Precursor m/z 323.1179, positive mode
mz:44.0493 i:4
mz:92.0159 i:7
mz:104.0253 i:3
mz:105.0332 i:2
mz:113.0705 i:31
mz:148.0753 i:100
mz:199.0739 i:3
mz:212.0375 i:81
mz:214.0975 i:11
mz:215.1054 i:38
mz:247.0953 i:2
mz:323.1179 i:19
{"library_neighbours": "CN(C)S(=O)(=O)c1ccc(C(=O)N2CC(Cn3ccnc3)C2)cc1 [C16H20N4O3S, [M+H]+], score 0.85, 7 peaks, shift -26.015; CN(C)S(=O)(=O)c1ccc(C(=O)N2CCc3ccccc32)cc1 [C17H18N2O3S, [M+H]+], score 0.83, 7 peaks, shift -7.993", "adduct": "[M+H]+", "candidate_formulas": "C22H14N2O (0.0 ppm), C9H21F2N2O6P (+0.3 ppm), C14H15F5N2O (+0.5 ppm), C14H18N4O3S (+2.1 ppm); 29 CHNOPSFCl formulas within 5 ppm", "formula": "C14H18N4O3S", "precursor_ion": "C14H19N4O3S+", "fragments": "214.0975 C12H12N3O+; 212.0375 C9H10NO3S+; 92.0159 C2H6NOS+", "instrument": "Orbitrap ID-X", "collision_energy": "NCE 45"}
